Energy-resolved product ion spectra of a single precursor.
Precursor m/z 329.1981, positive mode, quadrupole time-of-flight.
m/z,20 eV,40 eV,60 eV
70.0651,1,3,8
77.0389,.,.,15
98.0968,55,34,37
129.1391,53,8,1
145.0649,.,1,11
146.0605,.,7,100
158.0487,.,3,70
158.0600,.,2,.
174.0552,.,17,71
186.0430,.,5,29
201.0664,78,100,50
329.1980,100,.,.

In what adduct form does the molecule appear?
[M+H]+
Annotate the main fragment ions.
201.0664 C11H9N2O2+; 186.0430 C10H6N2O2+; 158.0487 C9H6N2O+; 129.1391 C7H17N2+; 98.0968 C6H12N+; 77.0389 C6H5+
From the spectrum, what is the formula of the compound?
C18H24N4O2
Which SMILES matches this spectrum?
C(=O)(c1c[nH]nc1-c1ccc(OC)cc1)N(C)C1CCN(C)CC1
What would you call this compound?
3-(4-methoxyphenyl)-N-methyl-N-(1-methylpiperidin-4-yl)-1H-pyrazole-4-carboxamide
